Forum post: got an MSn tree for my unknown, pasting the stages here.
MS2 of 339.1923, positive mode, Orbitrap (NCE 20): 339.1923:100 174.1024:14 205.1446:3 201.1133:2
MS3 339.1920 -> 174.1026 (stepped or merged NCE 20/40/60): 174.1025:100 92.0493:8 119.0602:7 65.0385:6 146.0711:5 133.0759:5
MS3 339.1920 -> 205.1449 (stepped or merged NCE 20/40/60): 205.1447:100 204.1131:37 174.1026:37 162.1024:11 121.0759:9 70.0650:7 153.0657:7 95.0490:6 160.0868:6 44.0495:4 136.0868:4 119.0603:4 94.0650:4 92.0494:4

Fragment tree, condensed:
C18H23N6O+ -(C8H11N3O)-> C10H12N3+
C18H23N6O+ -(C7H6N2O)-> C11H17N4+
ADDUCT: [M+H]+
FORMULA: C18H22N6O
SMILES: CN(C(=O)c1cc(C2CC2)[nH]n1)C1CN(c2cc3c(nn2)CCC3)C1
